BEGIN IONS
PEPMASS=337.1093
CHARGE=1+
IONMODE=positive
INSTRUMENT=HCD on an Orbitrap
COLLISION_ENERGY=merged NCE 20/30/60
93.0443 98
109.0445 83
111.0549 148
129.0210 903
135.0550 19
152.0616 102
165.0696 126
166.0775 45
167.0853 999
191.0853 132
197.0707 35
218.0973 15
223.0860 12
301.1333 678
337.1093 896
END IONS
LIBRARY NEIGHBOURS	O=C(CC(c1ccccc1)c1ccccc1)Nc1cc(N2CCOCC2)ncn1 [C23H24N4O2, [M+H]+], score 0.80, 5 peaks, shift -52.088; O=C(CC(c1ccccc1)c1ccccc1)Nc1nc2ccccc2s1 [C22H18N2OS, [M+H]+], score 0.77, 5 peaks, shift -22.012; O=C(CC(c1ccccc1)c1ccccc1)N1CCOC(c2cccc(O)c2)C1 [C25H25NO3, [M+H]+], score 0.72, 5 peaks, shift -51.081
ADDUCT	[M+H]+
FORMULA	C20H17ClN2O
FRAGMENTS	301.1333 C20H17N2O+, 191.0853 C15H11+, 167.0853 C13H11+, 165.0696 C13H9+, 129.0210 C5H6ClN2+
NEUTRAL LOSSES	ClH (hydrogen chloride) to 301.1333
SMILES	O=C(CC(c1ccccc1)c1ccccc1)Nc1cccnc1Cl
